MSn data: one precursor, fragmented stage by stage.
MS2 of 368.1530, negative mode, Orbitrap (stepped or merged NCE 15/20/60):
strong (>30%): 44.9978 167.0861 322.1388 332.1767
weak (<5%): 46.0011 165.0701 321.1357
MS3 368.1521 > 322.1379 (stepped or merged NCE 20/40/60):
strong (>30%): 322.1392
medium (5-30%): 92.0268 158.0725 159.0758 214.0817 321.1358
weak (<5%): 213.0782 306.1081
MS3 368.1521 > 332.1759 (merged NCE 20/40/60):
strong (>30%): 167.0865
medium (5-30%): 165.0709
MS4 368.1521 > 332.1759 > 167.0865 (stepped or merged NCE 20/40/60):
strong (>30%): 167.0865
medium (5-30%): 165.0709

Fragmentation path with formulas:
C21H23ClN3O- -(H2N2O)-> C21H21ClN-
C21H23ClN3O- -(ClH)-> C21H22N3O- -(C8H11N3O)-> C13H11-
What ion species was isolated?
[M+Cl]-
Based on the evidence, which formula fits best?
C21H23N3O
2D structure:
Cc1cc(NC(=O)C(c2ccccc2)c2ccccc2)n(C(C)C)n1
